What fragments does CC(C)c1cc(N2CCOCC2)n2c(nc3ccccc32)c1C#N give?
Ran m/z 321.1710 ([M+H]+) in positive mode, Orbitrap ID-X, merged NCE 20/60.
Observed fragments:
Large (above 30% of base peak):
321.1708 [C19H21N4O+]
Medium (5-30%):
261.1131 [C16H13N4+], 262.1211, 263.1288 [C16H15N4+], 277.1447 [C17H17N4+], 305.1395 [C18H17N4O+], 306.1474 [C18H18N4O+]
Small (below 5%):
250.1211
